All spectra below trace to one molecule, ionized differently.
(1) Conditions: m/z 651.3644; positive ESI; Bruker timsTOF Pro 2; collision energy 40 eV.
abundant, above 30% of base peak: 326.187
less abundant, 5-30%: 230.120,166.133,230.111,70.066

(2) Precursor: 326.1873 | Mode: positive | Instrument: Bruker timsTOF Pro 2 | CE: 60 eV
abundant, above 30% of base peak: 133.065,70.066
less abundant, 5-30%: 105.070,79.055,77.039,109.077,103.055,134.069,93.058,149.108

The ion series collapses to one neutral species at 325.1786 from 651.3644 as [2M+H]+; 325.1800 from 326.1873 as [M+H]+.
formula	C19H23N3O2
fragments	from the [2M+H]+ precursor, 326.187 C19H24N3O2+, 230.120 C14H16NO2+, 166.133 C9H16N3+, 70.066 C4H8N+
smiles	Cc1n[nH]c(C)c1C1CCCN1C(=O)Cc1ccc2c(c1)CCO2
